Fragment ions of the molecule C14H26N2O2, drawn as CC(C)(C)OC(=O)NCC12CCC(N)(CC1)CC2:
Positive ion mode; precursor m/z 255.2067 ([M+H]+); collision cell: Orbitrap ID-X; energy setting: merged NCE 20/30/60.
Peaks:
57.0697:2[C4H9+] 67.0539:4[C5H7+] 74.0234:9[C2H4NO2+] 79.0539:21[C6H7+] 93.0696:33[C7H9+] 95.0853:7[C7H11+] 109.1009:3[C8H13+] 121.1009:38[C9H13+] 182.1176:100[C10H16NO2+] 255.2066:37[C14H27N2O2+]
